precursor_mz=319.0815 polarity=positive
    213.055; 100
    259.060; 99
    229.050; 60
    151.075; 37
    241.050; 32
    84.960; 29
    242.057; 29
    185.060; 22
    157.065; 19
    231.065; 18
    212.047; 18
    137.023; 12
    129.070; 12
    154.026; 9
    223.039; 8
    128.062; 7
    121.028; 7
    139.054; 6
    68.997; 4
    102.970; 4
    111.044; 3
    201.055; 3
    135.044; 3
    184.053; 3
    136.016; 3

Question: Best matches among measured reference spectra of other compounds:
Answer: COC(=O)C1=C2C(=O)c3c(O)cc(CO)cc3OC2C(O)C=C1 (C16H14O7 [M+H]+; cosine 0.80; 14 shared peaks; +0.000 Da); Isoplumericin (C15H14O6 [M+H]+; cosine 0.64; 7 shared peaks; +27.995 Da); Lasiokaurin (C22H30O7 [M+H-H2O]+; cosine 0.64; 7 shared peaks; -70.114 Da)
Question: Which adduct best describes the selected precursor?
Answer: [M+H]+
Question: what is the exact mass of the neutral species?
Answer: 318.0740
Question: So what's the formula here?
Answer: C16H14O7
Question: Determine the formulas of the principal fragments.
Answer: 259.060 C14H11O5+, 229.050 C13H9O4+, 213.055 C13H9O3+
Question: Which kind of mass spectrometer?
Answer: Orbitrap ID-X
Question: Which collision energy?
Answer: NCE 60
